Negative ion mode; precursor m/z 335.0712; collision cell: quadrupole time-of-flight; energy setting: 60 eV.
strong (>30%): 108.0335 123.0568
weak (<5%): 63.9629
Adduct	[M-H]-
Formula	C15H16N2O5S
Precursor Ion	C15H15N2O5S-
Smiles	Cc1cc(C)c(S(=O)(=O)Nc2ccc(=O)n(C)c2)cc1C(=O)O
